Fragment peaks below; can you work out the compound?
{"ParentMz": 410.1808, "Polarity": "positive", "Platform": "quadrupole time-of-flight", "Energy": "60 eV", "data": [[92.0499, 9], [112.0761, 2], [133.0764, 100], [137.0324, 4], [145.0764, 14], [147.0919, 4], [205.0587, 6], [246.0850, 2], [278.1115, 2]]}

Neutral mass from [M+H]+: 410.1808 - 1.0073 = 409.1735 Da.
formula_candidates=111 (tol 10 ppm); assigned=C19H22F3N5O2; error=+2.4 ppm; rdbe=10
Fragments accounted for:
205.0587 C8H8F3N2O+, loss of C11H15N3O
147.0919 C9H11N2+, loss of C10H12F3N3O2
145.0764 C9H9N2+, loss of C10H14F3N3O2
137.0324 C4H4F3N2+, loss of C15H19N3O2
133.0764 C8H9N2+, loss of C11H14F3N3O2
92.0499 C6H6N+, loss of C13H17F3N4O2
The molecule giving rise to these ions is COC1(c2nc(CC(F)(F)F)no2)CCN(Cc2cnc3ccc(C)cn23)CC1 (C19H22F3N5O2).
